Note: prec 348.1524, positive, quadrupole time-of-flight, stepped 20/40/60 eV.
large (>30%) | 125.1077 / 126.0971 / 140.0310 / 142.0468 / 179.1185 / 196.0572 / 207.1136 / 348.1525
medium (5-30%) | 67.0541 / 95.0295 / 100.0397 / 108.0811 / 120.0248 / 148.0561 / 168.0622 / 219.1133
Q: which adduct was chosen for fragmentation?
[M+H]+
Possible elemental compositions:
C18H19F2N3O2 (+1.7 ppm), C8H20F3N9OS (-3.6 ppm), C10H27Cl2N7S (+7.4 ppm); 64 CHNOPSFCl formulas within 10 ppm
State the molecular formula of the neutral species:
C18H19F2N3O2
Fragment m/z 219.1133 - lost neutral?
C6H5F2N
Anyone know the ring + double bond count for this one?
10
Identify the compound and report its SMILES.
O=C1CC(c2nc(CC3CCCC3)no2)CN1c1c(F)cccc1F
